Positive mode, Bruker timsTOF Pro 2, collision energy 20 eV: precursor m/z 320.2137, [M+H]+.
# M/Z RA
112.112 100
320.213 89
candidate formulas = C20H30ClN (-0.8 ppm), C18H26FN3O (+1.4 ppm), C16H31FNO2P (-3.8 ppm), C10H25N9O3 (-5.1 ppm); 13 CHNOPSFCl formulas within 10 ppm
formula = C18H26FN3O
smiles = CCCN1CCCC1C(=O)Nc1cc(F)cc(N2CCCC2)c1
